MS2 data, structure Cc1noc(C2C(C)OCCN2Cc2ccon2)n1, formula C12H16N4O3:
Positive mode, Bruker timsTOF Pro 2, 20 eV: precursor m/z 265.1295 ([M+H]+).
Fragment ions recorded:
219.088(100)|191.093(10)|134.072(7)|265.130(6)|204.065(3)|162.067(2)
Ion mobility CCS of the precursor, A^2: 158.7
